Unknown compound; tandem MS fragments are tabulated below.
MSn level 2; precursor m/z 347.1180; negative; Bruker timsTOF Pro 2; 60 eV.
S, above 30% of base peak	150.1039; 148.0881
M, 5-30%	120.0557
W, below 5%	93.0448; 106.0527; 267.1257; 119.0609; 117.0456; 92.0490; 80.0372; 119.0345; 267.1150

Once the [M-H]- adduct is accounted for, M = 347.1180 + 1.0073 = 348.1253 Da.
formula_candidates=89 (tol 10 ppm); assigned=C16H20N4O3S; error=-1.0 ppm; rdbe=9
Here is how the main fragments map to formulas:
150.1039 C8H12N3-, loss of C8H7NO3S
148.0881 C8H10N3-, loss of C8H9NO3S
120.0557 C6H6N3-, loss of C10H13NO3S
93.0448 C5H5N2-, loss of C11H14N2O3S
What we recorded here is N-{4-[3-(1H-imidazol-2-yl)piperidine-1-carbonyl]phenyl}methanesulfonamide, with formula C16H20N4O3S and SMILES CS(=O)(=O)Nc1ccc(C(=O)N2CCCC(c3ncc[nH]3)C2)cc1.
